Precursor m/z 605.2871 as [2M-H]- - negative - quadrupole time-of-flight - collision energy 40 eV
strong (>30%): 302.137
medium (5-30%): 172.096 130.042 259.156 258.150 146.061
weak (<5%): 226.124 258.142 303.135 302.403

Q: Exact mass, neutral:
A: 303.1471
Q: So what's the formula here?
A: C17H21NO4
Q: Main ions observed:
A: 302.137 C17H20NO4-; 258.150 C16H20NO2-; 172.096 C8H14NO3-; 146.061 C9H8NO-; 130.042 C9H6O-
Q: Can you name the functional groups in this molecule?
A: carboxylic acid; amide; methoxy; benzene ring; piperidine
Q: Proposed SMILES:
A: COCC1(C(=O)O)CCCN(C(=O)C2Cc3ccccc32)C1
